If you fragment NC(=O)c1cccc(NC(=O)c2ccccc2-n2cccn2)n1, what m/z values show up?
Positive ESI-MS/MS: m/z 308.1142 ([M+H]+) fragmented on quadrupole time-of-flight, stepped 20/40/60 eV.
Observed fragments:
strong (>30%): 171.056
medium (5-30%): 89.039 116.050 145.041
weak (<5%): 102.035 130.029 144.045
CCS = 165.6
